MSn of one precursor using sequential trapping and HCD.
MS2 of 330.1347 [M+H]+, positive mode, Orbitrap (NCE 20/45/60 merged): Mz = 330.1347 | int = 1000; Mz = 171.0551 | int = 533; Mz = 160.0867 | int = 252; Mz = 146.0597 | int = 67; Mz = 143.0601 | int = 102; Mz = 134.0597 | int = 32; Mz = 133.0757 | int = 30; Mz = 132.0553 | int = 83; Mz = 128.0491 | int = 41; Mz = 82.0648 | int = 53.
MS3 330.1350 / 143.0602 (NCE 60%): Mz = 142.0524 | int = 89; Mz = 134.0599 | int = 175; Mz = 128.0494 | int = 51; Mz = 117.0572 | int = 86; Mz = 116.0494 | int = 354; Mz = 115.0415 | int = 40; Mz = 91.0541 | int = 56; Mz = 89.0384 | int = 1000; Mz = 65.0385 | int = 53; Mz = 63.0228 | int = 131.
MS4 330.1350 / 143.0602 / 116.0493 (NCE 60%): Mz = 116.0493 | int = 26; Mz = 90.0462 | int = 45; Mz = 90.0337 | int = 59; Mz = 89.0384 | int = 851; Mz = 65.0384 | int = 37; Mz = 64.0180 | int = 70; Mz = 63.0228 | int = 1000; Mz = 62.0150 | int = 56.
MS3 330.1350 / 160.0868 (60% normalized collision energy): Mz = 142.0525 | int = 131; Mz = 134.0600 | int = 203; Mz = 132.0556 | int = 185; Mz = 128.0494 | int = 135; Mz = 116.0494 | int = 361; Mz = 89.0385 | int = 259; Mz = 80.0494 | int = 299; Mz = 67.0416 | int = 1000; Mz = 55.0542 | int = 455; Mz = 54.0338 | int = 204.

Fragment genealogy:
C19H16N5O+, minus C10H9N3O gives C9H7N2+, minus CHN gives C8H6N+
C19H16N5O+, minus C10H6N2O gives C9H10N3+
What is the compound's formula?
C19H15N5O
In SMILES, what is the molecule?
O=C(Nc1cccc2ncccc12)c1ccc2nc(C3CC3)cn2n1
